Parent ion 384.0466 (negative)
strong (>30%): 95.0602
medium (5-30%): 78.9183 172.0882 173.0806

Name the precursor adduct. [M-H]-. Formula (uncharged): C17H16BrN5O. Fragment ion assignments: 172.0882 C10H10N3-, 95.0602 C5H7N2-, 78.9183 Br-. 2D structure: Cc1cc(C)n(-c2ccc(C(=O)Nc3ccc(Br)c(C)n3)cn2)n1. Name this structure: N-(5-bromo-6-methylpyridin-2-yl)-6-(3,5-dimethyl-1H-pyrazol-1-yl)pyridine-3-carboxamide. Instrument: Bruker timsTOF Pro 2. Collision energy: 60 eV. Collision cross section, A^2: 204.6.
